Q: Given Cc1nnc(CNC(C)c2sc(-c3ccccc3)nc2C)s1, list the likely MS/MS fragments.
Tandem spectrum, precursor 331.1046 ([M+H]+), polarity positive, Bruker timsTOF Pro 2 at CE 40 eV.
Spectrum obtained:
202.0688 / 66 C12H12NS+; 178.0504 / 2; 176.0536 / 100 C10H10NS+; 156.0600 / 6 C6H10N3S+; 104.0495 / 6; 101.0180 / 11 C3H5N2S+; 99.0267 / 23; 73.0106 / 6
Ion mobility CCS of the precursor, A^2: 172.7
